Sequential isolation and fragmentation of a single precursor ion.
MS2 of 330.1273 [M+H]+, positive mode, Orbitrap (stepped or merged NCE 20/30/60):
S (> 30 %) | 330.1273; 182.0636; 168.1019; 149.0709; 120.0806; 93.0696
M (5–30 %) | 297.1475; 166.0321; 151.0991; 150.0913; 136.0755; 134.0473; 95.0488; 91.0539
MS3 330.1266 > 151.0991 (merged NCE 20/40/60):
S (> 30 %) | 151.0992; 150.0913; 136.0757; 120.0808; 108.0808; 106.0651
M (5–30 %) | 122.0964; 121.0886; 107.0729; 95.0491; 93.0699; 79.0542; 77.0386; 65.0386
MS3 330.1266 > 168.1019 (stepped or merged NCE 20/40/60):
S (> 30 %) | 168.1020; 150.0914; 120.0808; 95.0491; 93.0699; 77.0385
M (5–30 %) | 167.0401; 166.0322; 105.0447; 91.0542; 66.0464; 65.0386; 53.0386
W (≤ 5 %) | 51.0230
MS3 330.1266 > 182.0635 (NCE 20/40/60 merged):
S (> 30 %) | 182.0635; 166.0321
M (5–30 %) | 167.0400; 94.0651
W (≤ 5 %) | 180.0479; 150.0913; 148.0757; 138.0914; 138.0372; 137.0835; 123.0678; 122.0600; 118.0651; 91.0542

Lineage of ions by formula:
C17H20N3O2S+ -(C8H7N2OS)-> C9H13NO+
C17H20N3O2S+ -(C8H8N2O)-> C9H12NOS+
FORMULA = C17H19N3O2S
NAME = Ufiprazole
SMILES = C(Sc1nc2ccc(OC)cc2[nH]1)c1ncc(C)c(OC)c1C
